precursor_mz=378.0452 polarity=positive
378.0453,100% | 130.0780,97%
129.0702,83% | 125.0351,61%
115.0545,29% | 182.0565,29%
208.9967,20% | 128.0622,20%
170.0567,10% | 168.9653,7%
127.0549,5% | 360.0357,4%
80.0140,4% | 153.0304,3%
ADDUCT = [M+H]+
NEUTRAL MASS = 377.0375
FORMULA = C16H16BrN3O3
FRAGMENTS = 182.0565 C7H8N3O3+, 130.0780 C10H10+, 129.0702 C10H9+, 125.0351 C5H5N2O2+, 115.0545 C9H7+
SMILES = O=C(O)c1cnn(CC(=O)N2CCCC2c2ccccc2Br)c1
NAME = 1-{2-[2-(2-bromophenyl)pyrrolidin-1-yl]-2-oxoethyl}-1H-pyrazole-4-carboxylic acid
INSTRUMENT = Bruker timsTOF Pro 2
COLLISION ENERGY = stepped 20/40/60 eV
CCS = 177.2
